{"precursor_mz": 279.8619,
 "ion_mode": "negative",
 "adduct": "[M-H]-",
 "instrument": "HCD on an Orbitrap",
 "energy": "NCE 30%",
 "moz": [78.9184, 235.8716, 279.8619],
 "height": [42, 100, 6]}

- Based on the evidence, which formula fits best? C6H5Br2NO2
- Fragmentation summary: 235.8716 C5H4Br2N-; 78.9184 Br-
- Signature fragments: 78.9184 = bromide
- Likely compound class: Organoheterocyclic compounds > Pyrroles
- NP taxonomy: Alkaloids; Histidine alkaloids
- Structural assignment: Cn1c(C(=O)O)cc(Br)c1Br
- Name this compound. 4,5-dibromo-1-methyl-1H-pyrrole-2-carboxylic acid
- Detected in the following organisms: Agelas linnaei
